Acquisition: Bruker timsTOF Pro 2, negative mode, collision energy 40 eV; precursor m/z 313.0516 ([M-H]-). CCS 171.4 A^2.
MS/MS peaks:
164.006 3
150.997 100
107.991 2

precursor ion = C13H9N6O2S-
formula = C13H10N6O2S
groups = thiophene; pyrazole; pyrimidine
smiles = O=c1c2ccsc2ncn1Cc1nc(Cn2cccn2)no1
name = 3-({3-[(1H-pyrazol-1-yl)methyl]-1,2,4-oxadiazol-5-yl}methyl)-3H,4H-thieno[2,3-d]pyrimidin-4-one
